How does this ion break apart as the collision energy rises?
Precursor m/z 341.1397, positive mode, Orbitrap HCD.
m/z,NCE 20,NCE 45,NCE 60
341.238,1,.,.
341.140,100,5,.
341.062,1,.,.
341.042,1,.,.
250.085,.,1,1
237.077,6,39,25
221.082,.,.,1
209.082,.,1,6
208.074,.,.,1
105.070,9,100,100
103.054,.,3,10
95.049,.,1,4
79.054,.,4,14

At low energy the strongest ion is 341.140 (C21H17N4O+), but at high energy 105.070 (C8H9+) outgrows it.
Adduct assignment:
[M+H]+
Annotated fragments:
237.077 C13H9N4O+, 105.070 C8H9+, 103.054 C8H7+, 79.054 C6H7+
Neutral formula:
C21H16N4O
Candidate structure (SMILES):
c1ccc(CCn2c(-c3ccco3)nc3nc4ccccc4nc32)cc1
